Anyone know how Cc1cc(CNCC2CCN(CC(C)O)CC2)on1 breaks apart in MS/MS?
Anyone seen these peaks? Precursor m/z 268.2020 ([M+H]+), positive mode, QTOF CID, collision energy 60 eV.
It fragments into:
dominant: 98.0971 | intermediate: 82.0659	96.0452	96.0814	110.0966	156.1389 | minor: 79.0546	94.0654
CCS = 157.8
